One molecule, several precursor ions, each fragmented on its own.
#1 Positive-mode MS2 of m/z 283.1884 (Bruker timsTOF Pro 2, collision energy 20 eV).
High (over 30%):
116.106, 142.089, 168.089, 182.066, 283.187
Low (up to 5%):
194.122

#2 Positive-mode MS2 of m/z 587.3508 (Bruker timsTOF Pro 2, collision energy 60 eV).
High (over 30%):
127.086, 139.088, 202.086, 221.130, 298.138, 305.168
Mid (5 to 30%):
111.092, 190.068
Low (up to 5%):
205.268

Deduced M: 282.1811 from 283.1884 as [M+H]+, 282.1808 from 587.3508 as [2M+Na]+.
Which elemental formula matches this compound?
C12H22N6O2
Annotate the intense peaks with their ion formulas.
from the [M+H]+ precursor, 182.066 C6H8N5O2+; 168.089 C6H10N5O+; 116.106 C6H14NO+
Suggested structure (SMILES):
CC1CCC(O)CN1C(=O)NCc1nnc(N(C)C)[nH]1
